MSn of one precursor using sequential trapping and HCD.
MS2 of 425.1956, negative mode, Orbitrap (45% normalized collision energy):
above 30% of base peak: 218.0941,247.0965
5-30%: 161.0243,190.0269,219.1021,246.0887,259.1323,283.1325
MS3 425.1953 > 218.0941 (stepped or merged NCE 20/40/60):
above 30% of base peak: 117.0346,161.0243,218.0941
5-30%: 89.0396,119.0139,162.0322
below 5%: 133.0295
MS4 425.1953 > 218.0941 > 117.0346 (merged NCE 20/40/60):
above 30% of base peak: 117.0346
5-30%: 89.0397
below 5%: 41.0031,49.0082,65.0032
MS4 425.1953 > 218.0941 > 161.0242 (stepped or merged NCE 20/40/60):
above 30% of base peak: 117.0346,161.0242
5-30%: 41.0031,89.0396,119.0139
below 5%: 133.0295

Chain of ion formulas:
C25H29O6- -(C12H15O3)-> C13H14O3- -(C5H9O2)-> C8H5O-
C25H29O6- -(C12H15O3)-> C13H14O3- -(C4H9)-> C9H5O3-
Adduct	[M-H]-
Formula	C25H30O6
Smiles	O(c1c(O)cc(O)cc1CCCCC)c1cc(O)cc2cc(CCCCC)oc(=O)c12
